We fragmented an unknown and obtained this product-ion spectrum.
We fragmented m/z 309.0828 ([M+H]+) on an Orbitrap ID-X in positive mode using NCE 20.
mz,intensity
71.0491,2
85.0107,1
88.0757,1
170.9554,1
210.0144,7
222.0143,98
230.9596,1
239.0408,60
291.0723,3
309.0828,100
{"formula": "C15H17ClN2OS", "name": "Azoramide", "smiles": "CCCC(=O)NCCc1csc(-c2ccc(Cl)cc2)n1"}
